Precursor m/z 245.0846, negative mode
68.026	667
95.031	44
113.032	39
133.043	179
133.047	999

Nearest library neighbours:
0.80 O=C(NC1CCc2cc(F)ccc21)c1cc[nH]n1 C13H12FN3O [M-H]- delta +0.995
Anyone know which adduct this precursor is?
[M-H]-
Q: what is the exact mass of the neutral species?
246.0917
Based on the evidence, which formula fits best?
C12H11FN4O
Calculate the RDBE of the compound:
9
Which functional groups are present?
amide, benzene ring, aryl fluoride
In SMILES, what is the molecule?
C1(NC(=O)c2c[nH]nn2)CCc2cc(F)ccc21
Instrument:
Bruker timsTOF Pro 2
Which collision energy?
60 eV
CCS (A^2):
159.6
